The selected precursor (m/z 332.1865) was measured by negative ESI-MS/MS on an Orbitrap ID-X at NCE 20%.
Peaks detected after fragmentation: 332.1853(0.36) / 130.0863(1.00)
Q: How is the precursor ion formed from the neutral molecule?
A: [M-H]-
Q: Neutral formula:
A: C19H27NO4
Q: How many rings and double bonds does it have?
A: 7
Q: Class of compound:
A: Organic acids and derivatives / Carboxylic acids and derivatives
Q: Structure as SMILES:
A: CC(C)CC(NC(=O)Cc1ccc2c(c1)CCC(C)(C)O2)C(=O)O
